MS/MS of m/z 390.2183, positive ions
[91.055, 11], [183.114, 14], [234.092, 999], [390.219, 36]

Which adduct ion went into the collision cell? [M+H]+. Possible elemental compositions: C19H30F3N3S (-0.6 ppm), C18H33Cl2N5 (-0.7 ppm), C24H27N3O2 (+1.8 ppm), C13H30ClF2N7O2 (-1.9 ppm), C17H24FN9O (+5.8 ppm); 63 CHNOPSFCl formulas within 10 ppm. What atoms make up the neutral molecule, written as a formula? C24H27N3O2. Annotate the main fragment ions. 234.092 C16H12NO+. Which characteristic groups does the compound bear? amide; benzene ring; indole; piperazine. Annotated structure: CC(=O)N1CCN(C(=O)c2cn(Cc3ccccc3)c3ccccc23)C(C)(C)C1. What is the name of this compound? 1-[4-(1-benzyl-1H-indole-3-carbonyl)-3,3-dimethylpiperazin-1-yl]ethan-1-one. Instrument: Bruker timsTOF Pro 2. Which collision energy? 20 eV. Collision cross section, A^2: 198.1.
